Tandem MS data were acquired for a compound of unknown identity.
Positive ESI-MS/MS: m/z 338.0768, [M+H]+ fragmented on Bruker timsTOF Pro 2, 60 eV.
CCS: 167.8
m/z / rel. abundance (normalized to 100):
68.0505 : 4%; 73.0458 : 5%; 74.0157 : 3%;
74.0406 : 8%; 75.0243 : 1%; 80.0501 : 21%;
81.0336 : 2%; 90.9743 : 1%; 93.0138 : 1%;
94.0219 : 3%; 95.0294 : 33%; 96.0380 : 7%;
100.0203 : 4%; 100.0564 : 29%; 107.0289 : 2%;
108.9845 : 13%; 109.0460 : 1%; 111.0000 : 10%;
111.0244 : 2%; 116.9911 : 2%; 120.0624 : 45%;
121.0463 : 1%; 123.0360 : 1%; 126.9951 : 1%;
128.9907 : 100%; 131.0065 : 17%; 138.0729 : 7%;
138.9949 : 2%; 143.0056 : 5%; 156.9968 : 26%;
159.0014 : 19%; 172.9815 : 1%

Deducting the [M+H]+ adduct from the precursor gives 338.0768 - 1.0073 = 337.0695 Da.
formula_candidates=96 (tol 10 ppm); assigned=C14H15ClF3NO3; error=+0.8 ppm; rdbe=6
Fragment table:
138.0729 C5H10F2NO+, loss of C9H6ClFO2
128.9907 C6H3ClF+, loss of C8H13F2NO3
120.0624 C5H8F2N+, loss of C9H8ClFO3
111.0000 C6H4Cl+, loss of C8H12F3NO3
108.9845 C6H2Cl+, loss of C8H14F3NO3
100.0564 C5H7FN+, loss of C9H9ClF2O3
95.0294 C6H4F+, loss of C8H12ClF2NO3
74.0406 C3H5FN+, loss of C11H11ClF2O3
73.0458 C4H6F+, loss of C10H10ClF2NO3
This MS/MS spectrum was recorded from O=C(CCOc1ccc(F)c(Cl)c1)N1CC(F)(F)CC1CO, which has the formula C14H15ClF3NO3.
